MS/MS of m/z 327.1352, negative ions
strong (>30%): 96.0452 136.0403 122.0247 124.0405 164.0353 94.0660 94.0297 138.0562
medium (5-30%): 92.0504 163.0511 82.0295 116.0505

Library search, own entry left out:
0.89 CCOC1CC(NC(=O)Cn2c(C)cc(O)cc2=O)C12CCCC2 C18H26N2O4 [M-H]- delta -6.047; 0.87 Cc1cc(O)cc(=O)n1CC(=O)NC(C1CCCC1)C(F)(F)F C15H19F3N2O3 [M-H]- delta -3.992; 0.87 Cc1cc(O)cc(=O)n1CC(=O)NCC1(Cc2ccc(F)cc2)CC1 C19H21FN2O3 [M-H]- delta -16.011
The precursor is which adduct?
[M-H]-
Write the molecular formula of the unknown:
C18H20N2O4
SMILES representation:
Cc1cc(O)cc(=O)n1CC(=O)NC1c2ccccc2CCC1O
MS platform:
Bruker timsTOF Pro 2
Collision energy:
60 eV
CCS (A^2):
178.9
